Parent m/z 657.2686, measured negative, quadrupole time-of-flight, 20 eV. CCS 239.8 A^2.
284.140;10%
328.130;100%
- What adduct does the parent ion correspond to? [2M-H]-
- What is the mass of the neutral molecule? 329.1376
- Which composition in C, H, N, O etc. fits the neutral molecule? C17H19N3O4
- Write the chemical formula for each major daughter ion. 328.130 C17H18N3O4-, 284.140 C16H18N3O2-
- Which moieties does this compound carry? carboxylic acid; amide; pyridine; furan
- Give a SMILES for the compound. CC(C)Nc1ccc(C(=O)N2CCc3occc3C2C(=O)O)cn1
- What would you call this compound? 5-{6-[(propan-2-yl)amino]pyridine-3-carbonyl}-4H,5H,6H,7H-furo[3,2-c]pyridine-4-carboxylic acid
